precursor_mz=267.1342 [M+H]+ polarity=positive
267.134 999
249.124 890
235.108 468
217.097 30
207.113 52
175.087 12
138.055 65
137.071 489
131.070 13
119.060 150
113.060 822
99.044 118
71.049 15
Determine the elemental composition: C13H18N2O4
Major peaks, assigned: 249.124 C13H17N2O3+; 137.071 C7H9N2O+; 113.060 C6H9O2+
Neutral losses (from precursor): H2O (water) to 249.124
Structural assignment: COCC(C)(CC(=O)O)NC(=O)c1cccc(C)n1
Which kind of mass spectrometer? Orbitrap ID-X
Energy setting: 15% (normalized)
